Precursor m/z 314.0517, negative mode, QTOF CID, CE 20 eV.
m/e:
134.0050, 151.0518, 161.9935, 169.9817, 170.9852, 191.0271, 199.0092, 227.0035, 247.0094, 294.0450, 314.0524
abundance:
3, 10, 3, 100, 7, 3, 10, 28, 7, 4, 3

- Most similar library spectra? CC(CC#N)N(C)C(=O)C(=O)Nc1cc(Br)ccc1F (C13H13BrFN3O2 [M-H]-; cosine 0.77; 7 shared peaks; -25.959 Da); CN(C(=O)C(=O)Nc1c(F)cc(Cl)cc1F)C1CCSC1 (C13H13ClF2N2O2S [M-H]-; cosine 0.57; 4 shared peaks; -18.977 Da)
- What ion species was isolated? [M-H]-
- Possible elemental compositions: C13H12ClF2N3O2 (+1.2 ppm), C8H13Cl2F2N7 (+3.9 ppm), C10H12F3NO7 (+7.6 ppm); 59 CHNOPSFCl formulas within 10 ppm
- Which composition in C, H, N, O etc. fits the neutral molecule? C13H12ClF2N3O2
- What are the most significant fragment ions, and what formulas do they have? 227.0035 C9H5ClFN2O2-, 169.9817 C7H2ClFNO-, 151.0518 C7H7N2O2-
- Does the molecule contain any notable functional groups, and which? amide, nitrile, benzene ring, aryl fluoride, aryl chloride
- Name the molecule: N'-(4-chloro-2,6-difluorophenyl)-N-(1-cyanopropan-2-yl)-N-methylethanediamide
- Canonical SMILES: C(C#N)C(C)N(C)C(=O)C(=O)Nc1c(F)cc(Cl)cc1F
